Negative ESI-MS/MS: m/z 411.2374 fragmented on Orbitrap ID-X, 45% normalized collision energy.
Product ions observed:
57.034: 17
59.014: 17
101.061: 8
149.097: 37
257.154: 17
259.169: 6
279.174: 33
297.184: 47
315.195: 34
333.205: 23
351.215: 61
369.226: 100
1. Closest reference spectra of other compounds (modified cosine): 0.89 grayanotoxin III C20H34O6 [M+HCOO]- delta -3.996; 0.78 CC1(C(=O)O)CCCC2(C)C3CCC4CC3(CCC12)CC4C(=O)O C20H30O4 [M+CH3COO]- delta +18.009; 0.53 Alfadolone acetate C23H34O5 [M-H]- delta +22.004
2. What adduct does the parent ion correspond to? [M-H]-
3. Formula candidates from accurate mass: C11H29F5N10O (+0.2 ppm), C19H36N6S2 (+0.9 ppm), C18H38ClFN4OS (+1.9 ppm), C22H36O7 (-3.5 ppm); 30 CHNOPSFCl formulas within 5 ppm
4. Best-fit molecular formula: C22H36O7
5. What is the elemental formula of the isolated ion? C22H35O7-
6. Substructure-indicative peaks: 59.014 = acetate or sugar cross-ring ion
7. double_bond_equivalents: 5
8. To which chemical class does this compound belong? Lipids and lipid-like molecules > Prenol lipids > Diterpenoids
9. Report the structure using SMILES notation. CC(=O)OC1C2CCC3C(C)(O)C4CC(O)C(C)(C)C4(O)C(O)CC13CC2(C)O
10. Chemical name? Grayanotoxin i
11. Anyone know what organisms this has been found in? Eubotryoides grayana, Rhododendron luteum, Rhododendron decorum and others
